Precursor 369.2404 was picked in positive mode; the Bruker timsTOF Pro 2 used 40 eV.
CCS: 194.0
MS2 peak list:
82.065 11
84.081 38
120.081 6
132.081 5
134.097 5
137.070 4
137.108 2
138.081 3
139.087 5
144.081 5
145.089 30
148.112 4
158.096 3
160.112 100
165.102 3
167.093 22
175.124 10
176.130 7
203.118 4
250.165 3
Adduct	[M+H]+
Neutral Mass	368.2325
Formula	C20H28N6O
Fragments	167.093 C7H11N4O+; 160.112 C11H14N+; 145.089 C10H11N+; 84.081 C5H10N+; 82.065 C5H8N+
Smiles	Cc1c(C(=O)N2Cc3ccccc3N(C)CC2C)nnn1C1CCNCC1
